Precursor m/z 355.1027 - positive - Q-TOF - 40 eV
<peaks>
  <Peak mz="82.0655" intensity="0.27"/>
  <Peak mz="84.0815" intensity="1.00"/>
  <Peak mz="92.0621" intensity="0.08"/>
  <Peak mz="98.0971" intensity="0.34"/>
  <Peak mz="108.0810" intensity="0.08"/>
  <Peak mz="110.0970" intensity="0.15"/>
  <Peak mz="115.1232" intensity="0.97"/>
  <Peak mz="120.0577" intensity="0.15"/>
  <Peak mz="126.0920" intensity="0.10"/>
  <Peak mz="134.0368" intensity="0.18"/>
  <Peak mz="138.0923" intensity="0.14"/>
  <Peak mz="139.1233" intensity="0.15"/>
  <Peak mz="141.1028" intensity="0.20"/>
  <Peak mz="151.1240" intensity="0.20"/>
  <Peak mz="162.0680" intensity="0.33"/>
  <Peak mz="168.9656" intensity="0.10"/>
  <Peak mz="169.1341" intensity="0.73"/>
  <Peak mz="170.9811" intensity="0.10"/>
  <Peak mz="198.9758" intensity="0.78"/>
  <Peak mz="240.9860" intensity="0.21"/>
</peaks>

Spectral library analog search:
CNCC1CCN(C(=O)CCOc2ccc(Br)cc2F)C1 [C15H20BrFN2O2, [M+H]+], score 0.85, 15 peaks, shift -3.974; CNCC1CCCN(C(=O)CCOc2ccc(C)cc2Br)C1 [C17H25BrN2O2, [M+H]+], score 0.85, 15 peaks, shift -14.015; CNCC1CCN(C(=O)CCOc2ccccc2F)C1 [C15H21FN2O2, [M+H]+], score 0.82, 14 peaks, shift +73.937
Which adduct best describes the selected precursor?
[M+H]+
Formula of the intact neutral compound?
C16H23BrN2O2
Peak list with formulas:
198.9758 C8H8BrO+, 115.1232 C6H15N2+, 84.0815 C5H10N+
Neutral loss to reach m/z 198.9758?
C8H16N2O
Tentative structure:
CNCC1CCN(C(=O)CCOc2ccc(C)cc2Br)C1
